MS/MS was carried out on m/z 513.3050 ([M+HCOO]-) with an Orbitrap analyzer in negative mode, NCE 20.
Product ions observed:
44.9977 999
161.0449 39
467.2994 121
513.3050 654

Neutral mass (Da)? 468.3087
The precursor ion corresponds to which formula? C27H45O9-
Which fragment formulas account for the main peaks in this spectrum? 467.2994 C26H43O7-, 161.0449 C6H9O5-, 44.9977 CHO2-
What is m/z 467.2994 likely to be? C26H43O7-
In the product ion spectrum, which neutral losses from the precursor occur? CH2O2 (formic acid from the adduct) to 467.2994
What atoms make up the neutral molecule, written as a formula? C26H44O7
In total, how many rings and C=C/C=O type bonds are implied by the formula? 5
Any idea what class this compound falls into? Terpene glycosides
Biosynthetic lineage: Terpenoids / Diterpenoids / Kaurane and Phyllocladane diterpenoids
Functional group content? alcohol; glycoside
Candidate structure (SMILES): CC1(O)CC23CCC4C(C)(C)C(OC5OC(CO)C(O)C(O)C5O)CCC4(C)C2CCC1C3
